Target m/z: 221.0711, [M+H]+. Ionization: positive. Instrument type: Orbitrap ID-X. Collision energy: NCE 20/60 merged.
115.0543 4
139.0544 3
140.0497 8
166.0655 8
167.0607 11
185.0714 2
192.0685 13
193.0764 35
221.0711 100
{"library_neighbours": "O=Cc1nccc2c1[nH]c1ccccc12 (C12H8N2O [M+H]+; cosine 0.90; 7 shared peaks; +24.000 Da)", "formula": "C14H8N2O", "fragments": "193.0764 C13H9N2+; 192.0685 C13H8N2+", "np_class": "Alkaloids > Tryptophan alkaloids", "smiles": "O=c1ccc2nccc3c4ccccc4n1c23", "name": "Canthin-6-one", "reported_from": "Ailanthus altissima, Zanthoxylum integrifoliolum and others"}
